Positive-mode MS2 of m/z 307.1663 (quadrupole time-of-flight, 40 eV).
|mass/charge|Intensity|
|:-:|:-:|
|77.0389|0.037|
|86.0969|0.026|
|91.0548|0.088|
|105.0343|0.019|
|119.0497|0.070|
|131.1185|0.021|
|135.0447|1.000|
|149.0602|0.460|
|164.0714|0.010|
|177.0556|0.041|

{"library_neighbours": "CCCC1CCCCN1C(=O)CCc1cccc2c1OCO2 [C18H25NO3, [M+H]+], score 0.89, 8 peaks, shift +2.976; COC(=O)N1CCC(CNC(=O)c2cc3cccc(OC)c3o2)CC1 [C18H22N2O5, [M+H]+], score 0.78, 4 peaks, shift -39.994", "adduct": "[M+H]+", "neutral_mass": "306.1580", "candidate_formulas": "C16H22N2O4 (+3.5 ppm), C14H19FN6O (-4.6 ppm), C11H22F4N2O3 (+7.7 ppm), C7H21F3N8S (+9.2 ppm); 26 CHNOPSFCl formulas within 10 ppm", "formula": "C16H22N2O4", "diagnostic_ions": "91.0548 = benzyl/tropylium, 77.0389 = phenyl", "smiles": "CCN(C)C(=O)C(C)NC(=O)CCc1cccc2c1OCO2"}
